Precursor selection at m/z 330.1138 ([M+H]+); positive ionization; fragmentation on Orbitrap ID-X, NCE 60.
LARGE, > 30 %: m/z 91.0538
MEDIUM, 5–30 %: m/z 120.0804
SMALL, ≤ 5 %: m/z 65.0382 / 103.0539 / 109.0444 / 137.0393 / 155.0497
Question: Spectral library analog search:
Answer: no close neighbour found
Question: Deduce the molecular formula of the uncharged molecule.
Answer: C18H16FNO4
Question: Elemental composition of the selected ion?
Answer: C18H17FNO4+
Question: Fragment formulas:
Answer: 137.0393 C8H6FO+, 120.0804 C8H10N+, 91.0538 C7H7+
Question: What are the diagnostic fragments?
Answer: 109.0444 = fluorobenzyl; 91.0538 = benzyl/tropylium
Question: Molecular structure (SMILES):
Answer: O=C(Cc1ccccc1)NCC(=O)OCC(=O)c1ccc(F)cc1
